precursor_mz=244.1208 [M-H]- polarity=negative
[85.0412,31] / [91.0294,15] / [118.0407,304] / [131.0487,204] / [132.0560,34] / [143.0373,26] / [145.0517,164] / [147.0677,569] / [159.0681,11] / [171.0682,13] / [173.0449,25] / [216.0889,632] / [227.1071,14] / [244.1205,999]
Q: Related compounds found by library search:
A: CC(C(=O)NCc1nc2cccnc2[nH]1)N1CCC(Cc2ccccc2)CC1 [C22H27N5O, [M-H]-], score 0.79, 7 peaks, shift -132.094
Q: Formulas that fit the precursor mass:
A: C12H15N5O (+1.7 ppm), C12H23NS2 (+3.6 ppm), C11H20ClN3O (-5.8 ppm), C11H19NO5 (+7.2 ppm), C6H17F2N5O3 (-7.6 ppm); 8 CHNOPSFCl formulas within 10 ppm
Q: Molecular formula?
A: C12H15N5O
Q: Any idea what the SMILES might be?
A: N(Cc1nc2cccnc2[nH]1)C(=O)C1(N)CCC1
Q: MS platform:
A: Bruker timsTOF Pro 2
Q: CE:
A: stepped 20/40/60 eV
Q: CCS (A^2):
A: 167.8
